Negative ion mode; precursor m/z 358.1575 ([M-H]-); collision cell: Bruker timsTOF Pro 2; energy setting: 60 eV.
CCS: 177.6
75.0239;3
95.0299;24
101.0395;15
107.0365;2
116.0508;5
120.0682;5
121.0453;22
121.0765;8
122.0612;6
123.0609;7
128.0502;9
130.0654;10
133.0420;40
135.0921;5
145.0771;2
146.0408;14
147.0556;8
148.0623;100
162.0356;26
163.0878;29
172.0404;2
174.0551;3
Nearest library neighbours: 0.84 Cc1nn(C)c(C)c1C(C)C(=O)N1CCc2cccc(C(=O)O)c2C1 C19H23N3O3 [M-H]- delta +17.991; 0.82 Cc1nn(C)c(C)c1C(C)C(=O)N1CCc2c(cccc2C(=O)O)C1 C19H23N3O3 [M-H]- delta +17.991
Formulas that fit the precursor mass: C10H24F2N7O3P (+0.4 ppm), C19H22FN3O3 (+0.7 ppm), C16H27Cl2N5 (+1.2 ppm), C17H24F3N3S (+1.3 ppm), C17H19F2N7 (-6.2 ppm); 62 CHNOPSFCl formulas within 10 ppm
So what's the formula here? C19H22FN3O3
Inferred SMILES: Cc1nn(C)c(C)c1C(C)C(=O)N1CCc2c(F)ccc(C(=O)O)c2C1
